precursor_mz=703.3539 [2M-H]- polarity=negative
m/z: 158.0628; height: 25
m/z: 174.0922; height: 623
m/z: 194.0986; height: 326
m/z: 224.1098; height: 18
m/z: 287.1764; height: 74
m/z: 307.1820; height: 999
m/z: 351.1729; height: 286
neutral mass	352.1798
formula	C18H25FN2O4
fragments	351.1729 C18H24FN2O4-; 194.0986 C11H13FNO-; 174.0922 C11H12NO-
smiles	CC(C)CC(=O)Nc1ccc(C(=O)NC(CC(C)C)C(=O)O)cc1F
instrument	Bruker timsTOF Pro 2
collision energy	60 eV
ccs	275.3
